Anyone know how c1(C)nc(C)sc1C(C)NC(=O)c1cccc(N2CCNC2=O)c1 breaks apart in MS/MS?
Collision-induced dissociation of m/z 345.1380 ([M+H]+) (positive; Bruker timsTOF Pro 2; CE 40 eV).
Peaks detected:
99.0267 148
114.0376 46
140.0531 999
161.0714 115
189.0665 252
CCS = 181.6
